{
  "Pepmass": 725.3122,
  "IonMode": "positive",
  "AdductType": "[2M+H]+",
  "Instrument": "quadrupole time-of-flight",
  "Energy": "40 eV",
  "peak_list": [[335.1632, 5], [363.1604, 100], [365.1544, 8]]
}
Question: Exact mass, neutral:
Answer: 362.1525
Question: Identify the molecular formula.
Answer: C16H22N6O2S
Question: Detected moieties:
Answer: lactam; thioether; piperazine; pyrimidine
Question: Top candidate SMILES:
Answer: CC1C(=O)NCCN1c1nc2c(c(N3CCNC(=O)C3C)n1)SCC2
